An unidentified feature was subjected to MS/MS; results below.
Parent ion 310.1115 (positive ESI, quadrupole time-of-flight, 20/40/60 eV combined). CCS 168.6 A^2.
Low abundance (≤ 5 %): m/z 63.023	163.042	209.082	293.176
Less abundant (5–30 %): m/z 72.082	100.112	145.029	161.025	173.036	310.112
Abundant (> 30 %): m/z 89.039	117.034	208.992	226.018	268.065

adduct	[M+H]+
formula	C15H19NO4S
smiles	CCCN(CCC)S(=O)(=O)c1ccc2oc(=O)ccc2c1
